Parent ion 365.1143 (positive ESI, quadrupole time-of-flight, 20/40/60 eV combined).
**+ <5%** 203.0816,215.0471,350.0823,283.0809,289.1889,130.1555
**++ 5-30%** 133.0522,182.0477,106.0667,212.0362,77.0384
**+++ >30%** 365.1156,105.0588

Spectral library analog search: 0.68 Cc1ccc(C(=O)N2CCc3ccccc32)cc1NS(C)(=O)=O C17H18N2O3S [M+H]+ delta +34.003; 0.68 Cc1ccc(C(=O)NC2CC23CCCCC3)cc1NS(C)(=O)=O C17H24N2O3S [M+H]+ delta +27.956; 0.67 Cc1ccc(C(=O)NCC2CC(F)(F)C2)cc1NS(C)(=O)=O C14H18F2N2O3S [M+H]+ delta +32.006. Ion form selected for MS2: [M+H]+. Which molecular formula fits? C15H19F3N2O3S. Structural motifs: amide, aniline nitrogen, sulfonamide, benzene ring, piperidine, trifluoromethyl. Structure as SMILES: Cc1ccc(C(=O)N2CCC(C(F)(F)F)CC2)cc1NS(C)(=O)=O.
